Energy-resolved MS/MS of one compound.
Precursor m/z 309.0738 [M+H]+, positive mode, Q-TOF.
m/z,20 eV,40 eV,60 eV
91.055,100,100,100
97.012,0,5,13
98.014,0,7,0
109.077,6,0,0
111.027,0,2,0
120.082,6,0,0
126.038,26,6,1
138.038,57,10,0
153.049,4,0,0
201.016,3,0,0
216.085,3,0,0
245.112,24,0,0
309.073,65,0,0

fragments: 138.038 C7H8NS+; 126.038 C6H8NS+; 91.055 C7H7+
formula: C14H16N2O2S2
smiles: S(=O)(=O)(Cc1ccccc1)NCc1nc(C2CC2)cs1
name: N-[(4-cyclopropyl-1,3-thiazol-2-yl)methyl]-1-phenylmethanesulfonamide
